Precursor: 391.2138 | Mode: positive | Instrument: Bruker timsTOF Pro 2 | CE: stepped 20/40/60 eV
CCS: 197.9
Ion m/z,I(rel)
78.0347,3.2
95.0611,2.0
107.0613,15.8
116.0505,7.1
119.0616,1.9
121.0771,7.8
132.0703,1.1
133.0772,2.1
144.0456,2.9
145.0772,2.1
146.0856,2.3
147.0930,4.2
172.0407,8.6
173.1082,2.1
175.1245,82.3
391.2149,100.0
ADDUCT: [M+H]+
FORMULA: C23H26N4O2
SMILES: CCN(CC1CCN(c2ccccn2)CC1)C(=O)c1coc(-c2ccccc2)n1
NAME: N-ethyl-2-phenyl-N-{[1-(pyridin-2-yl)piperidin-4-yl]methyl}-1,3-oxazole-4-carboxamide
